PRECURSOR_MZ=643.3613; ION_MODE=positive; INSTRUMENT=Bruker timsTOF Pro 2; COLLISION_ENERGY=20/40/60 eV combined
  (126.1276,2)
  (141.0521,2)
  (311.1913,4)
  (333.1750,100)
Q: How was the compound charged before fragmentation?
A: [2M+Na]+
Q: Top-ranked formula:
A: C17H24F2N2O
Q: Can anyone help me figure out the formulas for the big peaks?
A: 333.1750 C17H24F2N2NaO+
Q: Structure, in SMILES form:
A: CC(NC(=O)C(N)CC1CCCCC1)c1ccc(F)c(F)c1
Q: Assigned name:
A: 2-amino-3-cyclohexyl-N-[1-(3,4-difluorophenyl)ethyl]propanamide
